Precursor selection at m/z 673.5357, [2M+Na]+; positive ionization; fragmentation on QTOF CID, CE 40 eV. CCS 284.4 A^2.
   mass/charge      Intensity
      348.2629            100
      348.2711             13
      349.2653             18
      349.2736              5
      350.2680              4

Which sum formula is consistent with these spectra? C18H35N3O2
Which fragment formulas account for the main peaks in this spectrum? 348.2629 C18H35N3NaO2+
